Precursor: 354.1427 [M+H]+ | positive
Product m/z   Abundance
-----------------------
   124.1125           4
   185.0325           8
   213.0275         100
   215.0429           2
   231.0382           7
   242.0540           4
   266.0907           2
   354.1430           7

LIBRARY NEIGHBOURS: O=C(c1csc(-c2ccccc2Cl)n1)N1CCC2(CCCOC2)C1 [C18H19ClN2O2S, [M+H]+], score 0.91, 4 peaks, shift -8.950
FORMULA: C17H18F3N3O2
FRAGMENTS: 242.0540 C10H7F3N3O+; 213.0275 C9H4F3N2O+; 185.0325 C8H4F3N2+; 124.1125 C8H14N+
SMILES: CC1(C)CN(C(=O)c2cccn3cc(C(F)(F)F)nc23)C2COCC21
INSTRUMENT: Bruker timsTOF Pro 2
COLLISION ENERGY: 40 eV
CCS: 178.1
